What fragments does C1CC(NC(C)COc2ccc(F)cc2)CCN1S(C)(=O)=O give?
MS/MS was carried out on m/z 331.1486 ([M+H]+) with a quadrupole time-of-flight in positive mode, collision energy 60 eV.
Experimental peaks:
M/Z,height
67.054,2
68.050,3
77.039,4
78.985,3
82.065,10
83.029,6
83.072,6
84.081,100
95.030,8
97.045,4
108.012,5
111.025,6
125.040,10
143.063,5
Collision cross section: 174.7
